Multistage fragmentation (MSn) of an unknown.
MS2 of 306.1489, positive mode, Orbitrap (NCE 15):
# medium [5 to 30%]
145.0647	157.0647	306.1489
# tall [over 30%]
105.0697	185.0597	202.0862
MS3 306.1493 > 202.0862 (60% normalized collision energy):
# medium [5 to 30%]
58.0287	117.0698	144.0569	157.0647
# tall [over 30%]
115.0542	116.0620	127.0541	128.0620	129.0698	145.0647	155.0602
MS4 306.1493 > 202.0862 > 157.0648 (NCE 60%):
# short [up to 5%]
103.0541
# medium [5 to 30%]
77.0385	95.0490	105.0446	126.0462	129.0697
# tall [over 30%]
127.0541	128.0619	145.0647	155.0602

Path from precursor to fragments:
C20H20NO2+ -(C8H8)-> C12H12NO2+ -(CH3NO)-> C11H9O+
How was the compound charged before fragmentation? [M+H]+
Molecular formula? C20H19NO2
Any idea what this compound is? 2-(1-naphthyloxy)-N-(1-phenylethyl)acetamide
What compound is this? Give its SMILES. CC(NC(=O)COc1cccc2ccccc12)c1ccccc1
